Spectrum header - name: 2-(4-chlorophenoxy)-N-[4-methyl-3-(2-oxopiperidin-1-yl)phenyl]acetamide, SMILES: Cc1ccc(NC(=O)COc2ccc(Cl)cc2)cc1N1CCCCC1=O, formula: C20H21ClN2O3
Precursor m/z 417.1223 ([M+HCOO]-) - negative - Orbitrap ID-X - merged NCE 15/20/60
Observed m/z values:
371.1161 96
313.1102 24
204.1017 8
126.9947 100
44.9976 6
